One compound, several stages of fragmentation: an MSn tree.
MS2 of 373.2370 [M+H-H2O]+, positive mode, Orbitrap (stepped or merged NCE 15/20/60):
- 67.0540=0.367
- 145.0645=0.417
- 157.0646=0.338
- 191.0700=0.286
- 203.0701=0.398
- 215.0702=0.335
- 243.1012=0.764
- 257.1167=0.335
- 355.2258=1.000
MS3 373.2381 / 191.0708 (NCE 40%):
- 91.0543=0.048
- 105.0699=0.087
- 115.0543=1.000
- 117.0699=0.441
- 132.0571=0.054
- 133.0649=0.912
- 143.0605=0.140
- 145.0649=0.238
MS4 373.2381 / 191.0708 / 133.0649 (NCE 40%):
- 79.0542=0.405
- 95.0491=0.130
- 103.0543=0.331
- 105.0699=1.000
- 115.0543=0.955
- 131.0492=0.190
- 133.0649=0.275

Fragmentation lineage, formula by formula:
C23H33O4+, minus C12H22O gives C11H11O3+, minus C2H2O2 gives C9H9O+
Elemental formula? C23H34O5
Which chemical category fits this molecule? Phenoxyacetic acid derivatives
Structure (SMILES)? CCCCCC(O)CCC1C(O)CC2Cc3c(cccc3OCC(=O)O)CC21
Best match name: Treprostinil
